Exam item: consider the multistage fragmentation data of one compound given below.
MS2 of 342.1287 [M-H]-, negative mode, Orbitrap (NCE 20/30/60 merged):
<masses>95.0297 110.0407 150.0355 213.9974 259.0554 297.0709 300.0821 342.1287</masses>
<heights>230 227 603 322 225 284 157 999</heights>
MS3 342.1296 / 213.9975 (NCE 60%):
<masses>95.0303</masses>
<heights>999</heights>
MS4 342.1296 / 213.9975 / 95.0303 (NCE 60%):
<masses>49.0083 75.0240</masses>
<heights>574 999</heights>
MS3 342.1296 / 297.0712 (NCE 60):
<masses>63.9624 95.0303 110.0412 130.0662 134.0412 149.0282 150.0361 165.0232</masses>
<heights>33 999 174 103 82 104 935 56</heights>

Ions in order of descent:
C15H21FN3O3S-, minus C7H16N2 gives C8H5FNO3S-, minus C2HNO3S gives C6H4F-
C15H21FN3O3S-, minus C2H7N gives C13H14FN2O3S-
Top-ranked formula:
C15H22FN3O3S
Structure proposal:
CC1CC(NS(=O)(=O)c2cc(F)ccc2NCC(=O)N(C)C)C1
